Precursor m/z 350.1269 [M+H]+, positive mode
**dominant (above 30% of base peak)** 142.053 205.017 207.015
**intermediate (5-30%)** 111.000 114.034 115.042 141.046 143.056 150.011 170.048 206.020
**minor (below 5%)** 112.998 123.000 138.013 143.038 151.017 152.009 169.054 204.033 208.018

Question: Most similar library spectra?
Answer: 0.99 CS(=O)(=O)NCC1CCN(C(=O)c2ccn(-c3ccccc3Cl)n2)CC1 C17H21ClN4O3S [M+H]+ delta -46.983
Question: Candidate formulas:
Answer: C17H20ClN3O3 (+0.9 ppm), C15H16F5N3O (-5.0 ppm), C14H24ClN3O3S (-8.8 ppm); 80 CHNOPSFCl formulas within 10 ppm
Question: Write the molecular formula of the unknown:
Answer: C17H20ClN3O3
Question: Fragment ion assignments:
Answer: 205.017 C10H6ClN2O+, 204.033 C10H7ClN3+, 142.053 C9H6N2+, 111.000 C6H4Cl+
Question: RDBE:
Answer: 9
Question: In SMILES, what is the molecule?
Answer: OC(CNC(=O)c1ccn(-c2cccc(Cl)c2)n1)COCC1CC1
Question: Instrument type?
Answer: Bruker timsTOF Pro 2
Question: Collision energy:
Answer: 60 eV
Question: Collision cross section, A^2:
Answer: 189.4
